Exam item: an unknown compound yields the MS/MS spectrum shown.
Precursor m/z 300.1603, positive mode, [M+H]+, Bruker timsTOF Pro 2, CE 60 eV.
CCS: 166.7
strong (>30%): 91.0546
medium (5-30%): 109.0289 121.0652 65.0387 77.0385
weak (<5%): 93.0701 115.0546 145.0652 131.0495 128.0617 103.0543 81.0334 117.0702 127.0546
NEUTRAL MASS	299.1521
PRECURSOR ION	C18H22NO3+
FRAGMENTS	121.0652 C8H9O+; 109.0289 C6H5O2+; 91.0546 C7H7+
DIAGNOSTIC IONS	77.0385 = phenyl
FORMULA	C18H21NO3
RDBE	9
GROUPS	amide; methoxy; benzene ring; furan
NAME	N-{[1-(2-methoxyphenyl)cyclobutyl]methyl}-3-methylfuran-2-carboxamide
SMILES	COc1ccccc1C1(CNC(=O)c2occc2C)CCC1
